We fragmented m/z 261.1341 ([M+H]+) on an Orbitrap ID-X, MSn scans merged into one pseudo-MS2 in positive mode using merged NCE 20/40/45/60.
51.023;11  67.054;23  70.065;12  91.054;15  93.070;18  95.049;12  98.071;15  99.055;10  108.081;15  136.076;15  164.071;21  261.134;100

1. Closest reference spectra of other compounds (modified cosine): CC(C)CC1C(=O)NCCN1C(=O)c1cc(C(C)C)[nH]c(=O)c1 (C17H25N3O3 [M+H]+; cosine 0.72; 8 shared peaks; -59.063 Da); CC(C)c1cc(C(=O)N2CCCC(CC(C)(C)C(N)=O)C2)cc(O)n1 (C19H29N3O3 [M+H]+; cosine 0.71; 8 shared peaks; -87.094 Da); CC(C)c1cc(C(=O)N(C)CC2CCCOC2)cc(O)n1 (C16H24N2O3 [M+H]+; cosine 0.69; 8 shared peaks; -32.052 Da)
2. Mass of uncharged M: 260.1273
3. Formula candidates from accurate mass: C13H24OS2 (-0.1 ppm), C10H20ClF3N2 (+0.4 ppm), C8H17ClN8 (+1.4 ppm), C13H16N4O2 (-1.9 ppm), C12H20O6 (+3.2 ppm); 6 CHNOPSFCl formulas within 5 ppm
4. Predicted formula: C13H16N4O2
5. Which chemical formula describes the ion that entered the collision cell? C13H17N4O2+
6. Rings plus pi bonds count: 8
7. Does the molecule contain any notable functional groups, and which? amide, pyridine, pyrazole
8. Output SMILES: CC(C)c1cc(C(=O)Nc2ccnn2C)cc(=O)[nH]1
